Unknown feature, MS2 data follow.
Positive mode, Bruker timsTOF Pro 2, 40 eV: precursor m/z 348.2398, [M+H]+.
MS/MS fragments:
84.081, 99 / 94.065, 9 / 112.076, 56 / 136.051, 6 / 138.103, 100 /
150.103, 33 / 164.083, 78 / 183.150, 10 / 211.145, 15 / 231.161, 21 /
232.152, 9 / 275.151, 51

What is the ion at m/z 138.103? C7H12N3+. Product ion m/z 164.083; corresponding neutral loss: C10H20N2O. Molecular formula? C18H29N5O2. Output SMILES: Cc1c(C2CC2)n[nH]c1NC(=O)C1CCCN(C(=O)NCC(C)C)C1. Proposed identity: N3-(3-cyclopropyl-4-methyl-1H-pyrazol-5-yl)-N1-(2-methylpropyl)piperidine-1,3-dicarboxamide.
